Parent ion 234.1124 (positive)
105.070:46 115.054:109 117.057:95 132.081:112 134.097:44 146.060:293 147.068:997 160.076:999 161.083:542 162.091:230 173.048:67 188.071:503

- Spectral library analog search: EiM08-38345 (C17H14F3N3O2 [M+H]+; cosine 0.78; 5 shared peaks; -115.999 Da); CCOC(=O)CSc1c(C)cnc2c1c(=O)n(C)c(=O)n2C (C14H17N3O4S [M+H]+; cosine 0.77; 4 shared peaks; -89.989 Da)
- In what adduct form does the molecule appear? [M+H]+
- Formula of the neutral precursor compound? C13H15NO3
- Major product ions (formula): 188.071 C11H10NO2+, 161.083 C10H11NO+, 160.076 C10H10NO+, 147.068 C9H9NO+, 146.060 C9H8NO+
- Compound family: Organoheterocyclic compounds > Indoles and derivatives > Indolecarboxylic acids and derivatives
- Which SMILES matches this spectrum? CCOC(=O)c1c(C)n(C)c2ccc(O)cc12
- Library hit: Mecarbinate
- Instrument: Orbitrap ID-X
- CE: 60% (normalized)
